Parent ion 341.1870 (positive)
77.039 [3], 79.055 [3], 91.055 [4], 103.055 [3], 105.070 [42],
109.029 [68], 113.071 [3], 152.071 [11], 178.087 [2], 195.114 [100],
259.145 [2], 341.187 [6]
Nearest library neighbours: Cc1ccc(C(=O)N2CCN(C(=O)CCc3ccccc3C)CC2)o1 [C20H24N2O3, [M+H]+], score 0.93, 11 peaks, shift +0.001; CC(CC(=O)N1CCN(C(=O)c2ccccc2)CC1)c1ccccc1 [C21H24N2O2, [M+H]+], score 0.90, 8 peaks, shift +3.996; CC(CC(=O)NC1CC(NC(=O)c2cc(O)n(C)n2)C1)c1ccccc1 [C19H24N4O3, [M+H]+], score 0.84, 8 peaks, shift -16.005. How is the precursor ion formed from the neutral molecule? [M+H]+. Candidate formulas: C20H24N2O3 (+3.0 ppm), C20H24F4 (-5.0 ppm), C25H24O (-8.8 ppm); 41 CHNOPSFCl formulas within 10 ppm. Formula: C20H24N2O3. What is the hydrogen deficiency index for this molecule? 10. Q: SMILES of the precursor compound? Cc1ccc(C(=O)N2CCN(C(=O)CC(C)c3ccccc3)CC2)o1. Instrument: Bruker timsTOF Pro 2. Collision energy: stepped 20/40/60 eV. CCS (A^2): 182.8.
